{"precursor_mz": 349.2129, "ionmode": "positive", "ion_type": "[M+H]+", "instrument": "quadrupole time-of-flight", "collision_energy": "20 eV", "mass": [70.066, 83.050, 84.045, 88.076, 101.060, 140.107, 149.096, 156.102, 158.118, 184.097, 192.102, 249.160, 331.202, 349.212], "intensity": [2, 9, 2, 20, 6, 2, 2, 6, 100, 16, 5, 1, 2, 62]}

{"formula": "C19H28N2O4", "smiles": "CCOc1cccc(CCNC(=O)N2CC(C)OC3(CCOC3)C2)c1"}
